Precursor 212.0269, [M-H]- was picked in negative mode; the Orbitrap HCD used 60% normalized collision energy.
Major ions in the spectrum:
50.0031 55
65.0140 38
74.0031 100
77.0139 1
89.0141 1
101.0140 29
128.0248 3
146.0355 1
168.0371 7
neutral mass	213.0350
precursor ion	C8H4F2N3O2-
fragments	168.0371 C7H4F2N3-; 101.0140 C6HN2-
neutral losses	CO2 (carbon dioxide) to 168.0371
formula	C8H5F2N3O2
rdbe	7
groups	carboxylic acid, pyrazole, pyrimidine
smiles	O=C(O)c1cc2nc(C(F)F)ccn2n1
name	5-(DIFLUOROMETHYL)PYRAZOLO[1,5-A]PYRIMIDINE-2-CARBOXYLIC ACID
